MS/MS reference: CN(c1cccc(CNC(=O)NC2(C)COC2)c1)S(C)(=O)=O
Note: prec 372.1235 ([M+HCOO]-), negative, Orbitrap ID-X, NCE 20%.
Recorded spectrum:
masses = [44.9977, 100.0401, 248.1396, 326.1177]
heights = [1.000, 0.047, 0.083, 0.277]
ann = ["", "C4H6NO2-", "C13H18N3O2-", "C14H20N3O4S-"]
